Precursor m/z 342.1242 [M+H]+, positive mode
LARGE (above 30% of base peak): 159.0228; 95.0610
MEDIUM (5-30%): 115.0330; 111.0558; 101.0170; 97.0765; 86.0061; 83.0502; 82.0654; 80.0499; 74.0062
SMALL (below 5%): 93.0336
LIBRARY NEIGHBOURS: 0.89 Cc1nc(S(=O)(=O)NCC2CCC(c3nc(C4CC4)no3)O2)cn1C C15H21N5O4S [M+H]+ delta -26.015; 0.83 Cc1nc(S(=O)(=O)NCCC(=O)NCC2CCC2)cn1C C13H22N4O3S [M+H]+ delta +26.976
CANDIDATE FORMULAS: C14H20F4NO2P (+0.4 ppm), C13H19N5O4S (+3.4 ppm), C13H19F4N3OS (-4.6 ppm), C11H21FN3O6P (+5.1 ppm), C13H20ClN7S (-5.9 ppm); 64 CHNOPSFCl formulas within 10 ppm
FORMULA: C13H19N5O4S
SMILES: Cc1noc(C2CCC(CNS(=O)(=O)c3cn(C)c(C)n3)O2)n1
INSTRUMENT: Bruker timsTOF Pro 2
COLLISION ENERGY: 60 eV
CCS: 169.7
